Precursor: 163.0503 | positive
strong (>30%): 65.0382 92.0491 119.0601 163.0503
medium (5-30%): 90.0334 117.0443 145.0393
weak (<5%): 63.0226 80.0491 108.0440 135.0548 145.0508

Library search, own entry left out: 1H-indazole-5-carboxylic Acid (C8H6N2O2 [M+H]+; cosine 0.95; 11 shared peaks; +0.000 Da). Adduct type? [M+H]+. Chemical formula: C8H6N2O2. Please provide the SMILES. O=C(O)c1ccc2cn[nH]c2c1. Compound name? 1H-Indazole-6-carboxylic acid. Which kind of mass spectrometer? Orbitrap ID-X. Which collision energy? NCE 20/45/60 merged.
